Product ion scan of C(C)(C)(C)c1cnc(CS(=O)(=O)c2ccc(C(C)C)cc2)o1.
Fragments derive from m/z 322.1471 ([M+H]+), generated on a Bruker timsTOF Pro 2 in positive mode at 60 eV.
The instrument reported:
79.055 8 C6H7+
80.050 16 C5H6N+
81.057 16 C5H7N+
94.065 16 C6H8N+
96.081 19 C6H10N+
109.052 17 C6H7NO+
124.076 100 C7H10NO+
139.099 8 C8H13NO+
Collision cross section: 184.2
